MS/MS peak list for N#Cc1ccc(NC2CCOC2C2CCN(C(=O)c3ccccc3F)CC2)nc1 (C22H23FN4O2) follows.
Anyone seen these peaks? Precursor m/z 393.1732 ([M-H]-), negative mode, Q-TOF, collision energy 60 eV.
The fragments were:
Abundant: 118.0415. Less abundant: 91.0301,159.0437,95.0303,158.0366,196.0881,117.0457,131.0613,75.0238. Low abundance: 103.0301,116.0255,171.0933.
CCS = 199.1
